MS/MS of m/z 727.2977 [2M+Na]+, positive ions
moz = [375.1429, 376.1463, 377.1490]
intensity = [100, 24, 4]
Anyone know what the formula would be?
C19H20N4O3
What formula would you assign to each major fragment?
375.1429 C19H20N4NaO3+
Sum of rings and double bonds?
12
Which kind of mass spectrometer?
Bruker timsTOF Pro 2
CE:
40 eV
CCS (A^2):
259.7
